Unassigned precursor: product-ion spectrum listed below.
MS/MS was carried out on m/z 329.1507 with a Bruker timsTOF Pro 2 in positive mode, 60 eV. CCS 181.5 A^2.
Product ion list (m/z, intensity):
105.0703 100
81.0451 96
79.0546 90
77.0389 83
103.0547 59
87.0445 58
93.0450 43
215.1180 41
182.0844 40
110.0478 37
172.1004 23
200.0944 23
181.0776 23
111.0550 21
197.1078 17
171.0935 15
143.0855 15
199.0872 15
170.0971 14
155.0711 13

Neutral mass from [M+H]+: 329.1507 - 1.0073 = 328.1434 Da.
Accurate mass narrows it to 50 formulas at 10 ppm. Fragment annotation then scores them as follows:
C18H20N2O4 +3.4 ppm, 100%
C16H17FN6O -4.2 ppm, 98%
C11H17FN8O3 +8.1 ppm, 97%
Best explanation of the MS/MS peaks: C18H20N2O4 (+3.4 ppm, RDBE 10).
Fragment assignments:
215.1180 C13H15N2O+, loss of C5H6O3
182.0844 C12H10N2+, loss of C6H11O4
105.0703 C8H9+, loss of C10H12N2O4
103.0547 C8H7+, loss of C10H14N2O4
93.0450 C5H5N2+, loss of C13H16O4
87.0445 C4H7O2+, loss of C14H14N2O2
81.0451 C4H5N2+, loss of C14H16O4
79.0546 C6H7+, loss of C12H14N2O4
77.0389 C6H5+, loss of C12H16N2O4; phenyl
These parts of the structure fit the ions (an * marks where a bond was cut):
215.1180 *Nc1cccnc1Oc1cccc(C)c1C
105.0703 *c1cccc(C)c1C
103.0547 *c1cccc(C)c1C
93.0450 *Nc1cccnc1*
Verdict: C(=O)(Nc1cccnc1Oc1cccc(C)c1C)C1COCCO1 (formula C18H20N2O4).
